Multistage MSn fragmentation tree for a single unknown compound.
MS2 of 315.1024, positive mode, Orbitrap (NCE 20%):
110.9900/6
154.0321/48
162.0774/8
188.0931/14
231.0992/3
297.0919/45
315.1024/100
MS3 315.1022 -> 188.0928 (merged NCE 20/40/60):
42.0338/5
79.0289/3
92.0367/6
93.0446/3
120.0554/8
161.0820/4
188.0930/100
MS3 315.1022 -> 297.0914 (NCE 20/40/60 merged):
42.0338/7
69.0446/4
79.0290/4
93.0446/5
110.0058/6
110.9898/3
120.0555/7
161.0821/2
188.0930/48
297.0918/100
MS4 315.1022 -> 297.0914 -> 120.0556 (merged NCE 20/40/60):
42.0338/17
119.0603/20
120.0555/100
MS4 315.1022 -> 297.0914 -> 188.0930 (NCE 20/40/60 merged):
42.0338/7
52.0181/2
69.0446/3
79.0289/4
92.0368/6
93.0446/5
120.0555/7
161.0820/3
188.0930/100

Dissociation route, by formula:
C14H15N6OS+ -(C5H5NOS)-> C9H10N5+
C14H15N6OS+ -(H2O)-> C14H13N6S+ -(C8H7N3S)-> C6H6N3+
C14H15N6OS+ -(H2O)-> C14H13N6S+ -(C5H3NS)-> C9H10N5+
Q: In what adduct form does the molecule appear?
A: [M+H]+
Q: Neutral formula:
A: C14H14N6OS
Q: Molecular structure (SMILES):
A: O=C(NCCNc1ccc(-n2cccn2)nn1)c1cccs1
